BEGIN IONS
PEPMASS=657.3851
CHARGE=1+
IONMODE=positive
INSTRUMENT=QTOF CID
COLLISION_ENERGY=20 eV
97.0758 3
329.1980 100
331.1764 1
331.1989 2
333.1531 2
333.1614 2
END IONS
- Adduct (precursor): [2M+H]+
- What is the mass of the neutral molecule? 328.1899
- Which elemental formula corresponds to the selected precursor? C36H49N8O4+
- For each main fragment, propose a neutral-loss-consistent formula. 329.1980 C18H25N4O2+; 97.0758 C5H9N2+
- Peak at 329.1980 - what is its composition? C18H25N4O2+
- Molecular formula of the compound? C18H24N4O2
- Structural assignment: Cc1n[nH]c(C)c1CNC(=O)N1CCOC(C)(c2ccccc2)C1
- Name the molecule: N-[(3,5-dimethyl-1H-pyrazol-4-yl)methyl]-2-methyl-2-phenylmorpholine-4-carboxamide
